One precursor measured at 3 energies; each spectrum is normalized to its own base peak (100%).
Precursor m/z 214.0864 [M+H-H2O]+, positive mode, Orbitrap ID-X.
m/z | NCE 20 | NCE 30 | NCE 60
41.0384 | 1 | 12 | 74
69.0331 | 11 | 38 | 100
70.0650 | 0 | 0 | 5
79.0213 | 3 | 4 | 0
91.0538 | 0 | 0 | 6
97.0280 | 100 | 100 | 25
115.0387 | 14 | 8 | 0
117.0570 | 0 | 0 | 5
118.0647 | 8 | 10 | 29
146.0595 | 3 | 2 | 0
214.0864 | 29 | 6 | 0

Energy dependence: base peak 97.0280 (C5H5O2+) at low CE -> 69.0331 (C4H5O+) at high CE.
FRAGMENTS	118.0647 C8H8N+; 97.0280 C5H5O2+; 69.0331 C4H5O+; 41.0384 C3H5+
FORMULA	C13H13NO3
SMILES	O=C(O)C1(C(=O)N2Cc3ccccc3C2)CC1
NAME	1-(isoindoline-2-carbonyl)cyclopropanecarboxylic acid
